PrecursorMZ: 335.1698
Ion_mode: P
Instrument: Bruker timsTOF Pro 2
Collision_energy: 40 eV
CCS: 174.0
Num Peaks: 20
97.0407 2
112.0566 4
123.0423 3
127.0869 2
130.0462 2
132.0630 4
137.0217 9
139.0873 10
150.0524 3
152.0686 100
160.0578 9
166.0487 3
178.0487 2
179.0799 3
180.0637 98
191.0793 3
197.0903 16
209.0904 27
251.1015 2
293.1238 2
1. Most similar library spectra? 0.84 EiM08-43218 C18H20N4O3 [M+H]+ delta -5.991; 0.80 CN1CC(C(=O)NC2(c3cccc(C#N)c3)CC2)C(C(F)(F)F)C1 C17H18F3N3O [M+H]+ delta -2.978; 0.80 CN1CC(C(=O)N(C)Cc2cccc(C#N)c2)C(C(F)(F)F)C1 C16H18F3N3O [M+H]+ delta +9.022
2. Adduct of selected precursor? [M+H]+
3. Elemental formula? C14H21F3N4O2
4. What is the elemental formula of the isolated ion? C14H22F3N4O2+
5. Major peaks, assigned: 209.0904 C8H12F3N2O+, 180.0637 C7H9F3NO+, 152.0686 C6H9F3N+
6. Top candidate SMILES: c1(C(C)C)noc(CCNC(=O)C2CN(C)CC2C(F)(F)F)n1
